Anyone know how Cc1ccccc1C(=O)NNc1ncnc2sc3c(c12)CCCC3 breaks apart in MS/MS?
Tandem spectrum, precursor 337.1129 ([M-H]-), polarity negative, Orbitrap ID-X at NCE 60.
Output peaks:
# above 30% of base peak
204.0590
# 5-30%
150.0375,176.0278,202.0435 [C10H8N3S-]
# below 5%
205.0430
